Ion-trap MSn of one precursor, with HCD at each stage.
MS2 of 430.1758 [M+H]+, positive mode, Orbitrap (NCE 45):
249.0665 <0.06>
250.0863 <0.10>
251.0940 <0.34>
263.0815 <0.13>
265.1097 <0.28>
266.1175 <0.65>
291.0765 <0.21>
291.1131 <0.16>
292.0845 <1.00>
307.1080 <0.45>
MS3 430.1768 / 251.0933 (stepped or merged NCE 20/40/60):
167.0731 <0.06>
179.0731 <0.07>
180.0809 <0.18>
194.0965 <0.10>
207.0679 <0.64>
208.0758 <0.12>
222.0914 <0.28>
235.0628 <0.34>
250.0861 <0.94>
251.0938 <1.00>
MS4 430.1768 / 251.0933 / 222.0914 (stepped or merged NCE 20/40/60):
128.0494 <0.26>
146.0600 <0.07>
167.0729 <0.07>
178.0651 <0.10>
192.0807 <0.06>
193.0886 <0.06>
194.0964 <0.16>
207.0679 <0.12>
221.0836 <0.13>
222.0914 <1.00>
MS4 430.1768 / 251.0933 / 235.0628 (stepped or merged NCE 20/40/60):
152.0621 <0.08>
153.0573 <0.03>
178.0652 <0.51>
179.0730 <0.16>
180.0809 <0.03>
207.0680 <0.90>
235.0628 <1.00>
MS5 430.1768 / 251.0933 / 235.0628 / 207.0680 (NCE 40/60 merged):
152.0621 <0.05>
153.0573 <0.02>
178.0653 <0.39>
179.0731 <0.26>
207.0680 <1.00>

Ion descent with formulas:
C25H24N3O4+, minus C9H11N2O2 gives C16H13NO2+, minus CHO gives C15H12NO+
C25H24N3O4+, minus C9H11N2O2 gives C16H13NO2+, minus CH4 gives C15H9NO2+, minus CO gives C14H9NO+
What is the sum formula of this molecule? C25H23N3O4. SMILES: COc1ccc(-c2cc(C(=O)NN=C(C)c3ccc(C)o3)c3ccccc3n2)c(OC)c1.
